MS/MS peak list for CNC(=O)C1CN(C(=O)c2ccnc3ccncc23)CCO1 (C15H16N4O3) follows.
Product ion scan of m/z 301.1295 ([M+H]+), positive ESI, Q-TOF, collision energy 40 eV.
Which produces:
over 30% | 129.0452 [C8H5N2+],157.0400 [C9H5N2O+]
5 to 30% | 102.0344,159.0558 [C9H7N2O+],242.0930 [C13H12N3O2+]
up to 5% | 131.0606 [C8H7N2+],301.1303 [C15H17N4O3+],75.0236,175.0506
